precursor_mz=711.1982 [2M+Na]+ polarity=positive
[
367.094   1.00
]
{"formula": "C14H20N2O6S", "rdbe": "6", "instrument": "Bruker timsTOF Pro 2", "collision_energy": "stepped 20/40/60 eV", "ccs": "239.0"}
